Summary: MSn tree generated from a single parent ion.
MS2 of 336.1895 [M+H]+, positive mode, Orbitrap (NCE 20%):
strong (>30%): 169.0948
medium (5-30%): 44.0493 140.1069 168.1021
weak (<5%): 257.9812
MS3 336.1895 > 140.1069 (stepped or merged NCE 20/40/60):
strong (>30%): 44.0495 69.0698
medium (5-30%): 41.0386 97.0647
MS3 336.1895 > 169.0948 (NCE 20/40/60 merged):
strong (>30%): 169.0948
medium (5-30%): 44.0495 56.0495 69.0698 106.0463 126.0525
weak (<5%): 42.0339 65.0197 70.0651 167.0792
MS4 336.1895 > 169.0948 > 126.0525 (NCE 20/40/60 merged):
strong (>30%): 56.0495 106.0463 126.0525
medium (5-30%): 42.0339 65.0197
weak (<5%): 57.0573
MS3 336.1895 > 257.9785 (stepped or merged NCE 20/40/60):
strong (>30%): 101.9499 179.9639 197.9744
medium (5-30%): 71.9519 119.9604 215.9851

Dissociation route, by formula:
C15H25F3N3O2+ -(C7H11F3N2O)-> C8H14NO+
C15H25F3N3O2+ -(C9H13NO2)-> C6H12F3N2+ -(C2H5N)-> C4H7F3N+
{"formula": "C15H24F3N3O2", "smiles": "CC(NC(=O)C1CCCC1)C(=O)N1CCN(CC(F)(F)F)CC1"}
